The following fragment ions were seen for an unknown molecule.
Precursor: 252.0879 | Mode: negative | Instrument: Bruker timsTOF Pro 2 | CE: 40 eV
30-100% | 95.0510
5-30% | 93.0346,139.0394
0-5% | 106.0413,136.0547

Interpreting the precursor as [M-H]- gives M = 252.0879 + 1.0073, i.e. 253.0952 Da.
Neutral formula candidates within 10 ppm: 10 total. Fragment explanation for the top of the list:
C12H15NO5 +0.6 ppm, 100%
C10H17F2NO2S +1.5 ppm, 100%
C7H16ClN5O3 +4.0 ppm, 94%
C10H12FN5O2 -9.2 ppm, 100%
Fragment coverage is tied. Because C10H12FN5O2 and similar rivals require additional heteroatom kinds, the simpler C12H15NO5 is chosen (+0.6 ppm; RDBE 6).
Subformula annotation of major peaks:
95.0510 C6H7O-, loss of C6H7NO4
93.0346 C6H5O-, loss of C6H9NO4
Fragment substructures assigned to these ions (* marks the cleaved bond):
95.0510 *c1cc(C)oc1C
93.0346 *c1cc(C)oc1C
Pretty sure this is Cc1cc(C(=O)N2CCOCC2C(=O)O)c(C)o1 - formula checks out as C12H15NO5.
Alternative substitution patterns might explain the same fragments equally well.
